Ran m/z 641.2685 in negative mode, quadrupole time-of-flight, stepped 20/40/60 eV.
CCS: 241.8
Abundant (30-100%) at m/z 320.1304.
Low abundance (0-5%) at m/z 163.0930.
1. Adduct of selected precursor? [2M-H]-
2. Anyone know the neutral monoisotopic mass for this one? 321.1376
3. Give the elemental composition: C17H20FNO4
4. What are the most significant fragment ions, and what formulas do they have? 320.1304 C17H19FNO4-; 163.0930 C11H12F-
5. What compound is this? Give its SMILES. O=C(O)C1CN(C(=O)C2(c3cccc(F)c3)CCCC2)CCO1
